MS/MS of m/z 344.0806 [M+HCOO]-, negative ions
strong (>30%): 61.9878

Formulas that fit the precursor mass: C16H14ClN3O (-0.5 ppm), C7H15F5N3O2P (+0.6 ppm), C9H13F4N5S (-1.3 ppm), C8H18ClN5O3S (+1.7 ppm), C14H10FN5O2 (+1.8 ppm); 17 CHNOPSFCl formulas within 5 ppm. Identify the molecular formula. C16H14ClN3O. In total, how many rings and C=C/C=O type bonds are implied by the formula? 11. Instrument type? Orbitrap ID-X. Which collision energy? NCE 60%.
